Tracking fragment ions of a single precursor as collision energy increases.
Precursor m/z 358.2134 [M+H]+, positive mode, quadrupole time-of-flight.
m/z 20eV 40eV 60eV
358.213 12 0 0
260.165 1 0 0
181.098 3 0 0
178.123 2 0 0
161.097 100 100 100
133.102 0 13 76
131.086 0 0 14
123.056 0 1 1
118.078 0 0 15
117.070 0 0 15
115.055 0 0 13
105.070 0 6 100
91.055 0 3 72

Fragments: 161.097 C11H13O+; 133.102 C10H13+; 131.086 C10H11+; 118.078 C9H10+; 117.070 C9H9+; 115.055 C9H7+
Formula: C20H27N3O3
Smiles: CCc1noc(C2(NC(=O)c3cccc(C(C)(C)C)c3)CCOCC2)n1
